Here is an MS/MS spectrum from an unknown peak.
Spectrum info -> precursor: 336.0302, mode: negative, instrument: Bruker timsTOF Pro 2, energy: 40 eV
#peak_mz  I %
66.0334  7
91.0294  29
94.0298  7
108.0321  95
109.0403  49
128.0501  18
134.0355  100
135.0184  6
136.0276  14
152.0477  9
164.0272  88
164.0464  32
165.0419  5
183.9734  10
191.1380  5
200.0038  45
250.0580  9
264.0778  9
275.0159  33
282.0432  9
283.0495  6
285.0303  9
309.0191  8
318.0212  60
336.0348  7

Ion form [M-H]-; neutral M computed as 336.0302 + 1.0073 = 337.0375.
Elemental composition C15H13Cl2N3O2 (-3.0 ppm, RDBE 10), picked from 101 formulas within 10 ppm.
Fragments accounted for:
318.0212 C15H10Cl2N3O-, loss of water (H2O)
275.0159 C14H9Cl2N2-, loss of CH3NO2
200.0038 C9H8Cl2N-, loss of C6H4N2O2
164.0464 C7H6N3O2-, loss of C8H6Cl2
164.0272 C9H7ClN-, loss of C6H5ClN2O2
134.0355 C6H4N3O-, loss of C9H8Cl2O
128.0501 C9H6N-, loss of C6H6Cl2N2O2
109.0403 C5H5N2O-, loss of C10H7Cl2NO
91.0294 C5H3N2-, loss of C10H9Cl2NO2
Annotated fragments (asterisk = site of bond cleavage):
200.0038 *N1CCc2cc(Cl)cc(Cl)c2C1
109.0403 *c1cc(C(N)=O)c[nH]1
The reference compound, NC(=O)c1c[nH]c(C(=O)N2CCc3cc(Cl)cc(Cl)c3C2)c1, has the formula C15H13Cl2N3O2.
